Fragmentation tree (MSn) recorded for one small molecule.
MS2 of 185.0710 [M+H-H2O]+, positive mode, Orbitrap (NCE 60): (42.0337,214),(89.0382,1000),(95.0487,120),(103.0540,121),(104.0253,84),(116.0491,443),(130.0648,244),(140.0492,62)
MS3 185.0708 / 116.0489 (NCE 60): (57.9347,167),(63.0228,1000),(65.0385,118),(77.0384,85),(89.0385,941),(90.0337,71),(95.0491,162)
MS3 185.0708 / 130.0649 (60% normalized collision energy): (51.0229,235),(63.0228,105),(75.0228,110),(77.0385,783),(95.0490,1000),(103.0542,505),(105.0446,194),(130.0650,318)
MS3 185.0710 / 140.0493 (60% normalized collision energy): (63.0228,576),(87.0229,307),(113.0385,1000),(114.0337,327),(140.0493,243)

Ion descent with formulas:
C11H9N2O+, minus C2HNO gives C9H8N+
C11H9N2O+, minus CH3NO gives C10H6N+
formula	C11H10N2O2
smiles	Cc1ccn(-c2ccccc2C(=O)O)n1
